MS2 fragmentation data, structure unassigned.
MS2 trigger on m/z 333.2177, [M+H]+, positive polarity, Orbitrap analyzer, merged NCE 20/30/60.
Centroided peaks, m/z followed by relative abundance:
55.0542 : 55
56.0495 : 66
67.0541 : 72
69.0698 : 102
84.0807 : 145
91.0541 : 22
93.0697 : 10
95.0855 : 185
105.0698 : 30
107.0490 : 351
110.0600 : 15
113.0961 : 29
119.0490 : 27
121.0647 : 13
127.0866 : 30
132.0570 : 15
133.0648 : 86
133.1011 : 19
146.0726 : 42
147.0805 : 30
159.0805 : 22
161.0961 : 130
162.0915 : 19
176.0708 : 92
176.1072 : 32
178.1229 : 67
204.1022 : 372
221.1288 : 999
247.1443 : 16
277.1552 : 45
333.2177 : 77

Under [M+H]+, neutral M equals 333.2177 - 1.0073 = 332.2104 Da.
The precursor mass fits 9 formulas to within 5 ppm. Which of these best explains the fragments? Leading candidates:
C12H28N8OS -0.8 ppm, 87%
C19H28N2O3 +1.3 ppm, 100%
C14H29ClN6O +3.9 ppm, 70%
C13H29N6O2P +4.4 ppm, 41%
Best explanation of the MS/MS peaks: C19H28N2O3 (+1.3 ppm, RDBE 7).
So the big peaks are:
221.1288 C12H17N2O2+, loss of C7H12O
204.1022 C12H14NO2+, loss of C7H15NO
107.0490 C7H7O+, loss of C12H22N2O2
95.0855 C7H11+, loss of C12H18N2O3
84.0807 C5H10N+, loss of C14H19NO3; tetrahydropyridinium (piperidine type)
Which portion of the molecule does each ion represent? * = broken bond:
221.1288 *NC(=O)N1CCC(c2ccc(O)cc2)CC1
204.1022 *C(=O)N1CCC(c2ccc(O)cc2)CC1
107.0490 *C(*)c1ccc(O)cc1
84.0807 *C1CCN(*)CC1
Structure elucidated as CC1(C)CC(NC(=O)N2CCC(c3ccc(O)cc3)CC2)CCO1; its formula is C19H28N2O3.
